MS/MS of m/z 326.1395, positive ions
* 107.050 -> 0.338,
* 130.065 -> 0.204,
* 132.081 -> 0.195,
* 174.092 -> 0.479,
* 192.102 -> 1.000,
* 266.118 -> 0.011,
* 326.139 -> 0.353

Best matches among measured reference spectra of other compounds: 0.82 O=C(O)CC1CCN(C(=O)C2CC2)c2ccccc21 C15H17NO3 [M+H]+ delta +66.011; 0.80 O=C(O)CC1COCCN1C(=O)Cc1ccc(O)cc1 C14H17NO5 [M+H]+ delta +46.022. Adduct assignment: [M+H]+. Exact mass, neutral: 325.1314. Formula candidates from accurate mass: C19H19NO4 (+2.5 ppm), C11H20F5NO4 (+3.0 ppm), C17H24FNS2 (-3.7 ppm), C9H17F2N7O4 (+3.7 ppm); 44 CHNOPSFCl formulas within 10 ppm. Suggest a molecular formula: C19H19NO4. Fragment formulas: 192.102 C11H14NO2+, 174.092 C11H12NO+, 132.081 C9H10N+, 130.065 C9H8N+, 107.050 C7H7O+. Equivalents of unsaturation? 11. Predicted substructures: carboxylic acid, amide, phenol, benzene ring. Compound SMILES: O=C(O)CC1CCN(C(=O)Cc2ccc(O)cc2)c2ccccc21. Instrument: Bruker timsTOF Pro 2. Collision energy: 20 eV. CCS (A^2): 174.7.
